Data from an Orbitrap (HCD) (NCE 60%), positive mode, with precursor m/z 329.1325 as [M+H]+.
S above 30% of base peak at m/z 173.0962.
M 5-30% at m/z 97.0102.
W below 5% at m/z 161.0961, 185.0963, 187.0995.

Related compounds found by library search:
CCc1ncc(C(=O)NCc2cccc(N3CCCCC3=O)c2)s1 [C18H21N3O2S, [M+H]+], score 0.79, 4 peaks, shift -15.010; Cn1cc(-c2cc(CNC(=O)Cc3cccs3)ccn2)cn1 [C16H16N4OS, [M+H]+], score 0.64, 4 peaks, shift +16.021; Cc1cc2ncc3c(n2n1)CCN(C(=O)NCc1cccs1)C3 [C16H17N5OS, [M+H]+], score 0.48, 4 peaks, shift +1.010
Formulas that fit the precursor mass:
C18H20N2O2S (+2.1 ppm), C15H19ClF2N4 (-4.3 ppm), C13H21ClN6S (+4.7 ppm); 29 CHNOPSFCl formulas within 5 ppm
Elemental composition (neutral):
C18H20N2O2S
Top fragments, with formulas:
185.0963 C13H13O+; 173.0962 C12H13O+; 161.0961 C11H13O+; 97.0102 C5H5S+
Sum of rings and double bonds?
10
What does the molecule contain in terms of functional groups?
urea; benzene ring; thiophene
SMILES:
Cc1cc2c(cc1C)C1CC(C)(O2)N(Cc2cccs2)C(=O)N1
